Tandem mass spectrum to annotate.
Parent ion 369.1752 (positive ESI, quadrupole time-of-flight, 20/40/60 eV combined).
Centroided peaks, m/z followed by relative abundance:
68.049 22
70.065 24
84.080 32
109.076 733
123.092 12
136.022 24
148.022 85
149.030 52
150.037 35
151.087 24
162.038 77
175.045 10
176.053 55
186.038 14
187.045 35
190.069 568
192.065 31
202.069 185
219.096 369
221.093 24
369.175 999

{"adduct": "[M+H]+", "formula": "C20H24N4OS", "groups": "amide, benzene ring, piperidine, pyrazole, thiazole", "smiles": "Cc1nn(C)cc1CCC(=O)N1CCCC(c2nc3ccccc3s2)C1", "name": "1-[3-(1,3-benzothiazol-2-yl)piperidin-1-yl]-3-(1,3-dimethyl-1H-pyrazol-4-yl)propan-1-one"}
